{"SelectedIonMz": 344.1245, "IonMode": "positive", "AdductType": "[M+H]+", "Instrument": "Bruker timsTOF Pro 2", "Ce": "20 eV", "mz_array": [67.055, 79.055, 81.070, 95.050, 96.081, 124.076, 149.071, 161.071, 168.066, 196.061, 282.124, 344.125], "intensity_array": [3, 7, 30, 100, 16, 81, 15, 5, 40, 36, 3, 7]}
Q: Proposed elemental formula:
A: C17H17N3O5
Q: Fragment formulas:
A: 168.066 C8H10NO3+; 124.076 C7H10NO+; 95.050 C6H7O+
Q: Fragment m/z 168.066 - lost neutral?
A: C9H8N2O2
Q: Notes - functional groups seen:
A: imide; methoxy; carbamate; benzene ring
Q: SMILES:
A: COc1cccc(-c2noc(CN3C(=O)OC4(CCCC4)C3=O)n2)c1
